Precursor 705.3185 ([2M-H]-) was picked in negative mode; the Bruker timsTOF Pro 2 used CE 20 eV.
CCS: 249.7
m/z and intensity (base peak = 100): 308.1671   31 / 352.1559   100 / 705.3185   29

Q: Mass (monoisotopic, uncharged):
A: 353.1627
Q: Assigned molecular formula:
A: C21H23NO4
Q: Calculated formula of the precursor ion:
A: C42H45N2O8-
Q: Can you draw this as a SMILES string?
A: Cc1ccc(C2(C(=O)Nc3cccc(CC(=O)O)c3)CCOCC2)cc1
